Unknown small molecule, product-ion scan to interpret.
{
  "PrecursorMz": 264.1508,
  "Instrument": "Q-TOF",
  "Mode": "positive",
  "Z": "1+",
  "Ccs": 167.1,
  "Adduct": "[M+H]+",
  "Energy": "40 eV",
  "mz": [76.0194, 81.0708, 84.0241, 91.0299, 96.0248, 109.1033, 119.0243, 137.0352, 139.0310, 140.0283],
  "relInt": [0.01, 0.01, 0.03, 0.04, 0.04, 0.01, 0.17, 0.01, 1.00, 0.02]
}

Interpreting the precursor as [M+H]+ gives M = 264.1508 - 1.0073, i.e. 263.1435 Da.
Candidates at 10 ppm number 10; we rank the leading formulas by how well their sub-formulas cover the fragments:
C14H18FN3O +0.5 ppm, 97%
C11H19F2N3O2 -3.8 ppm, 83%
C14H21N3S -8.0 ppm, 81%
Best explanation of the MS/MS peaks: C14H18FN3O (+0.5 ppm, RDBE 7).
Can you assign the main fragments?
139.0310 C6H4FN2O+, loss of C8H15N
119.0243 C6H3N2O+, loss of C8H16FN
96.0248 C5H3FN+, loss of C9H16N2O
Assign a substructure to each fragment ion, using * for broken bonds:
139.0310 *C(=O)Nc1ccc(F)nc1
119.0243 *C(=O)Nc1ccc(*)nc1
96.0248 *c1ccc(F)nc1
The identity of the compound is O=C(Nc1ccc(F)nc1)N1CC2(CCCCC2)C1, formula C14H18FN3O.
